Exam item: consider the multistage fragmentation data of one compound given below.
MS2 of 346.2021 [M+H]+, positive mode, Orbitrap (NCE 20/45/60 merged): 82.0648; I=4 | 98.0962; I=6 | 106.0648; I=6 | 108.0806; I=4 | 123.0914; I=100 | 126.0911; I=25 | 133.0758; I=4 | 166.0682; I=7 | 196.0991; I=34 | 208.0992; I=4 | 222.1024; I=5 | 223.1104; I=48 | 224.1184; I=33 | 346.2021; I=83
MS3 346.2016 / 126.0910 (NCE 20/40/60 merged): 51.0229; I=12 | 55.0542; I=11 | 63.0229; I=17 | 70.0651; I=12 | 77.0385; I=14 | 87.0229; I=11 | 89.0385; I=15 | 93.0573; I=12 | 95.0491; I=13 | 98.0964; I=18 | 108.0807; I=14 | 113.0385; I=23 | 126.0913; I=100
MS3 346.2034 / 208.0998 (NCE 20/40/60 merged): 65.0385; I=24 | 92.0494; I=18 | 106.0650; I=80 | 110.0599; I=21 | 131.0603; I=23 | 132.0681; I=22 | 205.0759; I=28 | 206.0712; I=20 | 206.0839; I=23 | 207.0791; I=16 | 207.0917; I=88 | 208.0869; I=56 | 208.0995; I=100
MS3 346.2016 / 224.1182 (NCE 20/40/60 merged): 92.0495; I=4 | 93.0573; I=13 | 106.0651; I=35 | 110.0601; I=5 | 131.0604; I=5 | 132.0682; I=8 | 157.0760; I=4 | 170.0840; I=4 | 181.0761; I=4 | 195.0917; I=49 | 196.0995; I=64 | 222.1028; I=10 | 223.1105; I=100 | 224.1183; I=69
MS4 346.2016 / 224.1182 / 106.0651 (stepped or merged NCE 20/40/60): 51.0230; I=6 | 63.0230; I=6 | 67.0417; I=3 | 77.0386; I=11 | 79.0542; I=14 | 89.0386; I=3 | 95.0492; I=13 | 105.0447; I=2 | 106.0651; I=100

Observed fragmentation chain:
C21H24N5+, minus C7H12N3 gives C14H12N2+
C21H24N5+, minus C7H10N2 gives C14H14N3+, minus C7H6N2 gives C7H8N+
1. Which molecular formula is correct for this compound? C21H23N5
2. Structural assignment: Cc1cccn2cc(-c3ccc(NC(C)c4cc(C)n(C)n4)cc3)nc12
